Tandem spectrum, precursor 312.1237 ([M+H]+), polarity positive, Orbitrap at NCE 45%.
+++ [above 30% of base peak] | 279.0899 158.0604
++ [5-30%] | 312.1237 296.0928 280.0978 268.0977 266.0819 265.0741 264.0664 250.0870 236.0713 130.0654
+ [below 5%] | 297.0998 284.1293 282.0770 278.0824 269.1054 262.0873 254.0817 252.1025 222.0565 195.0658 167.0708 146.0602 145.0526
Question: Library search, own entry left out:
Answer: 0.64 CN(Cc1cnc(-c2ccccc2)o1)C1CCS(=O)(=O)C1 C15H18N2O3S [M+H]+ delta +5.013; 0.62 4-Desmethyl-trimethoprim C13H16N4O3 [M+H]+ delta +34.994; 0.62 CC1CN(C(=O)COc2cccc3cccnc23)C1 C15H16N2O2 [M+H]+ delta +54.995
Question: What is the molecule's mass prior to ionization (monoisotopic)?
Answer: 311.1158
Question: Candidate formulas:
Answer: C11H23ClN3O3P (-0.4 ppm), C11H14F5N5 (-1.6 ppm), C18H17NO4 (+2.1 ppm), C19H13N5 (-2.2 ppm), C16H19F2NOS (+2.8 ppm); 18 CHNOPSFCl formulas within 5 ppm
Question: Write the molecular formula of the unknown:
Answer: C18H17NO4
Question: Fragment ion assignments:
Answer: 280.0978 C17H14NO3+, 279.0899 C17H13NO3+, 266.0819 C16H12NO3+, 265.0741 C16H11NO3+, 158.0604 C10H8NO+
Question: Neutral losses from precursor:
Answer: CH4O (methanol) to 280.0978
Question: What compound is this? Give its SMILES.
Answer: COc1cc(OC)c(C=C2C(=O)Nc3ccccc32)c(OC)c1
